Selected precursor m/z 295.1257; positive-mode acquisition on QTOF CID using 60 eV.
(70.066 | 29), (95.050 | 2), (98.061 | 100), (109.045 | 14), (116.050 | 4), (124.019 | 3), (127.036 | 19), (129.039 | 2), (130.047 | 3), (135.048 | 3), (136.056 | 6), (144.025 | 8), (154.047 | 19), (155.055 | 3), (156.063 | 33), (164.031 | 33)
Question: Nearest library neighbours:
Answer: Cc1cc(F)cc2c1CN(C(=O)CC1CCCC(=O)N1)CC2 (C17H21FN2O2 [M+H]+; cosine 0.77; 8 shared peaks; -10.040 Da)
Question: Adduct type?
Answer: [M+H]+
Question: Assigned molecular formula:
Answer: C15H16F2N2O2
Question: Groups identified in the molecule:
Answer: amide, lactam, benzene ring, aryl fluoride
Question: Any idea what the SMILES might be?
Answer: Fc1cc(F)cc2c1CCN2C(=O)CC1CCCC(=O)N1
